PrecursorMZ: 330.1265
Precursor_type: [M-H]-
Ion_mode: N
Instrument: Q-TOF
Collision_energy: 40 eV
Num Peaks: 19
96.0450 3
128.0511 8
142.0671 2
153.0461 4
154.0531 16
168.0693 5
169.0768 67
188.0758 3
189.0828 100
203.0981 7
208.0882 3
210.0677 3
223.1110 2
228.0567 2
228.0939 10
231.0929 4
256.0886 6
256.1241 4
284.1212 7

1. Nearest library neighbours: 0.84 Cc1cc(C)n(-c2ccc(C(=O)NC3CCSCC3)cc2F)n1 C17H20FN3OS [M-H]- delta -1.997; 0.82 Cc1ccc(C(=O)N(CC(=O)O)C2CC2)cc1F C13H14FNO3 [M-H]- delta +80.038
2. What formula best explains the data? C17H18FN3O3
3. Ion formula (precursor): C17H17FN3O3-
4. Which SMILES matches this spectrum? Cc1cc(C)n(-c2ccc(C(=O)N(CC(=O)O)C3CC3)cc2F)n1
